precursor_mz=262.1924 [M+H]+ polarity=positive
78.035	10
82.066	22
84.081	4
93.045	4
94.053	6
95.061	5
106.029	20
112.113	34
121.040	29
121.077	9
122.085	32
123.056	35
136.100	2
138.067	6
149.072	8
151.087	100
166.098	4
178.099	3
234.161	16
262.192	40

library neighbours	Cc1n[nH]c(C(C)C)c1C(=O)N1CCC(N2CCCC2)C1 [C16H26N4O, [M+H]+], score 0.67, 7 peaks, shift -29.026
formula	C15H23N3O
fragments	151.087 C8H11N2O+; 123.056 C6H7N2O+; 112.113 C7H14N+
smiles	CCNc1ccc(C(=O)N2CCCCC2CC)cn1
instrument	Bruker timsTOF Pro 2
collision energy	40 eV
ccs	169.5
